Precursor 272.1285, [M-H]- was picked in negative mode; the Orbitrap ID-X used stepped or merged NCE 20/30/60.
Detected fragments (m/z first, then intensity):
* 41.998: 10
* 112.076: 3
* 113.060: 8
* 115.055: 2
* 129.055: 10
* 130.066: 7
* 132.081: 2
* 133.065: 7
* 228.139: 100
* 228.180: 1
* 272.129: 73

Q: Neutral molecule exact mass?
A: 273.1365
Q: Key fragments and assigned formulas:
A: 228.139 C15H18NO-; 133.065 C9H9O-; 130.066 C9H8N-; 41.998 CNO-
Q: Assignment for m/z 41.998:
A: CNO-
Q: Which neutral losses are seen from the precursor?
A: CO2 (carbon dioxide) to 228.139
Q: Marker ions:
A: 41.998 = cyanate
Q: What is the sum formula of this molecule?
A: C16H19NO3
Q: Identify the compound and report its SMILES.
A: CCC1(C(=O)N2CCc3c(cccc3C(=O)O)C2)CC1
